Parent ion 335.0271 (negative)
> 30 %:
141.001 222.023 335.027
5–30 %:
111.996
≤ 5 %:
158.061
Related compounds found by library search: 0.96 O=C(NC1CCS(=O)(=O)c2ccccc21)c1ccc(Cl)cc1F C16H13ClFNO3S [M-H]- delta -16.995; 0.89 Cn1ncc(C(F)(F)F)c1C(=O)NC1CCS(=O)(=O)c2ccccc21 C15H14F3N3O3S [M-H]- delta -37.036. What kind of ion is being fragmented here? [M-H]-. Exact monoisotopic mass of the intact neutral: 336.0335. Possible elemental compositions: C15H13ClN2O3S (+2.5 ppm), C13H9FN4O4S (+4.5 ppm), C7H18Cl2N6OS2 (-5.0 ppm), C7H9ClF4N6O3 (-5.1 ppm); 122 CHNOPSFCl formulas within 10 ppm. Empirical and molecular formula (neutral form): C15H13ClN2O3S. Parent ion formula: C15H12ClN2O3S-. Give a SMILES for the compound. O=C(NC1CCS(=O)(=O)c2ccccc21)c1ccncc1Cl. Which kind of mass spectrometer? Bruker timsTOF Pro 2. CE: 20 eV. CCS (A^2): 173.0.
